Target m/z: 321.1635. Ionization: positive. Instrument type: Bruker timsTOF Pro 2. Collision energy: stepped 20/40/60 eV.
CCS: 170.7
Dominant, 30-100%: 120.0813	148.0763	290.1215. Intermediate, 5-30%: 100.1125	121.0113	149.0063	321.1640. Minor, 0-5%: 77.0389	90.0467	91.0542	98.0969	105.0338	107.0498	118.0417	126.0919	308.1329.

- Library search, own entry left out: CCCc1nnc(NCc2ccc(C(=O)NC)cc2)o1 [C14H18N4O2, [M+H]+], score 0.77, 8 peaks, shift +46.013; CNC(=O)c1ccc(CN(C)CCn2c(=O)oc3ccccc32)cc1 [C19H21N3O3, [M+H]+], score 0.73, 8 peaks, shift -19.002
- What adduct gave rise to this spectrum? [M+H]+
- Formula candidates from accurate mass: C17H24N2O2S (+1.2 ppm), C15H26FO4P (+3.0 ppm), C11H24ClF3N4O (-8.9 ppm); 34 CHNOPSFCl formulas within 10 ppm
- Chemical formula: C17H24N2O2S
- Identify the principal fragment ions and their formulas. 290.1215 C16H20NO2S+, 148.0763 C9H10NO+, 120.0813 C8H10N+
- Functional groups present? amide; thioether; benzene ring; piperidine
- Inferred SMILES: CNC(=O)c1ccc(CSCC(=O)N2CCC(C)CC2)cc1
